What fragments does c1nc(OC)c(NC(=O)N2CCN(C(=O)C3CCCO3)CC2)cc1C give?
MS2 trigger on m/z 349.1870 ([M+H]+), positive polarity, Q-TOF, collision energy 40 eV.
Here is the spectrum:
- S (30-100%): 165.067 [C8H9N2O2+], 150.043 [C7H6N2O2+], 71.050 [C4H7O+]
- M (5-30%): 113.071 [C5H9N2O+], 87.093 [C4H11N2+]
- W (0-5%): 183.113 [C9H15N2O2+], 167.118 [C9H15N2O+], 185.129 [C9H17N2O2+], 137.071 [C7H9N2O+]
Ion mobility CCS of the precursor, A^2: 180.2
